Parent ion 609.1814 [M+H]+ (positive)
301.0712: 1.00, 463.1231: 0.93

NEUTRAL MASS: 608.1741
CANDIDATE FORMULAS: C28H32O15 (0.0 ppm), C32H34FN2O3PS2 (+1.4 ppm), C26H28F4N8OS2 (-3.7 ppm); 466 CHNOPSFCl formulas within 5 ppm
FORMULA: C28H32O15
CLASS: Flavonoid glycosides
NP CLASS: Shikimates and Phenylpropanoids; Flavonoids; Flavones
SMILES: COc1ccc(-c2cc(=O)c3c(O)cc(OC4OC(COC5OC(C)C(O)C(O)C5O)C(O)C(O)C4O)cc3o2)cc1O
NAME: diosmin
REPORTED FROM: Citrus reticulata, Citrus deliciosa, Pratia nummularia, Mentha x piperita and others
INSTRUMENT: Orbitrap ID-X
COLLISION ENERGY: NCE 15%
